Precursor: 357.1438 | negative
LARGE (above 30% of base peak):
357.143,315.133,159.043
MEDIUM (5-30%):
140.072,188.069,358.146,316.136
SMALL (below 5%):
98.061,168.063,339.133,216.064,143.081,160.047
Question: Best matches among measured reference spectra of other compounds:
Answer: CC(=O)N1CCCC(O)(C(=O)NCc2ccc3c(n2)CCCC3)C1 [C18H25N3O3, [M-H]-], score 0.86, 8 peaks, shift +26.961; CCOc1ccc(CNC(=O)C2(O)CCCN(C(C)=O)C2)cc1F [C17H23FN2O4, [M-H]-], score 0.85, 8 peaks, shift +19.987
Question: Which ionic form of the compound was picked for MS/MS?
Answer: [M-H]-
Question: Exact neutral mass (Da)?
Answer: 358.1504
Question: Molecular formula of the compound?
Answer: C17H21F3N2O3
Question: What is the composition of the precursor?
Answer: C17H20F3N2O3-
Question: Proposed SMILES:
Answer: CC(=O)N1CCCC(O)(C(=O)NCc2ccc(C(F)(F)F)cc2C)C1
Question: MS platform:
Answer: Bruker timsTOF Pro 2
Question: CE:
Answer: 20/40/60 eV combined
Question: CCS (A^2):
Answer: 184.5
